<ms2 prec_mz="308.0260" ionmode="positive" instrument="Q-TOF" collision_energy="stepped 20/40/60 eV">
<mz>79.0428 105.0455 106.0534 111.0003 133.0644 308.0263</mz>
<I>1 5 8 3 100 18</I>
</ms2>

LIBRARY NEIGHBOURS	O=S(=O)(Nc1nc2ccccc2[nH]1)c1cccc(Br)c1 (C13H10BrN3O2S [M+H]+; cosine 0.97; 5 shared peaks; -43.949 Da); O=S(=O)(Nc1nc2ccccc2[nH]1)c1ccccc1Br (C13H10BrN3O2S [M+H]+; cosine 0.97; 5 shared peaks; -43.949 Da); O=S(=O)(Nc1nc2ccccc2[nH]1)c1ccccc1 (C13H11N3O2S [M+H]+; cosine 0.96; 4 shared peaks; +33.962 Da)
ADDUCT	[M+H]+
NEUTRAL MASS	307.0182
FORMULA	C13H10ClN3O2S
SMILES	O=S(=O)(Nc1nc2ccccc2[nH]1)c1cccc(Cl)c1
NAME	N-(1H-1,3-benzodiazol-2-yl)-3-chlorobenzene-1-sulfonamide
